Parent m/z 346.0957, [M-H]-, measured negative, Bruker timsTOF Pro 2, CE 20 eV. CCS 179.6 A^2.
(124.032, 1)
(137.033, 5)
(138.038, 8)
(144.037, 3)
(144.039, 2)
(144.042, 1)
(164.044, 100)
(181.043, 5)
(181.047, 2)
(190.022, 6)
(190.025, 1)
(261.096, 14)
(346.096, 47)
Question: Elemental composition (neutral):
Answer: C13H16F3N5OS
Question: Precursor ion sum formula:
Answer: C13H15F3N5OS-
Question: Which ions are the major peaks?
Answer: 261.096 C10H12F3N4O-, 164.044 C5H5F3N3-, 138.038 C7H8NS-
Question: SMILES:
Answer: CCC(C)(NC(=O)Nc1cnn(CC(F)(F)F)c1)c1nccs1
